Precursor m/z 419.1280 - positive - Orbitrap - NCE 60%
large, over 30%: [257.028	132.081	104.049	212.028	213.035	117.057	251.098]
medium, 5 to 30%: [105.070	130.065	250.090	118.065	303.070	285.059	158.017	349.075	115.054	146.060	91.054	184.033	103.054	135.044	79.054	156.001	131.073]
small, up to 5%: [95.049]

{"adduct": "[M+H]+", "formula": "C20H20ClFN4O3", "fragments": "257.028 C14H7ClFN2+, 251.098 C16H12FN2+, 250.090 C16H11FN2+, 212.028 C10H8ClFNO+, 132.081 C9H10N+, 130.065 C9H8N+, 118.065 C8H8N+, 104.049 C7H6N+", "groups": "amide, lactam, aniline nitrogen, benzene ring, aryl fluoride, aryl chloride", "smiles": "CNC(=O)CNC(=O)c1cccc(NC2CCN(c3ccc(Cl)c(F)c3)C2=O)c1"}
